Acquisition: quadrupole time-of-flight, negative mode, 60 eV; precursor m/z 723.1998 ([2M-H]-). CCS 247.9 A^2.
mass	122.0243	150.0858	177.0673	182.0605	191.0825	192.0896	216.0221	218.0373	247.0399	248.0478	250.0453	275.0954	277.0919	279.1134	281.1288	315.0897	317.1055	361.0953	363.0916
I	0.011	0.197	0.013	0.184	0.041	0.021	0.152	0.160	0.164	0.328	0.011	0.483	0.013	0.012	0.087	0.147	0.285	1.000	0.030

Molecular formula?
C18H19ClN2O4
Please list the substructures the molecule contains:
carboxylic acid; amide; benzene ring; pyridine; aryl chloride
Tentative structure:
CC(C)C(NC(=O)c1ccc(=O)n(Cc2ccccc2Cl)c1)C(=O)O
